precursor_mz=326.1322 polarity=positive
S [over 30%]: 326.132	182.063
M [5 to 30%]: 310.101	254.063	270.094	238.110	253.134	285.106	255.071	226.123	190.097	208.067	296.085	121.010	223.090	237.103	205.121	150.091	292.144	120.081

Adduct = [M+H]+
Candidate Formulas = C18H19N3OS (+0.1 ppm), C8H17F2N9OS (+1.4 ppm), C13H19F4N3S (+4.1 ppm); 23 CHNOPSFCl formulas within 5 ppm
Formula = C18H19N3OS
Precursor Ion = C18H20N3OS+
Smiles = CNc1nc(-c2ccccc2)c(-c2ncc(C)c(OC)c2C)s1
Instrument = Orbitrap ID-X
Collision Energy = NCE 45%
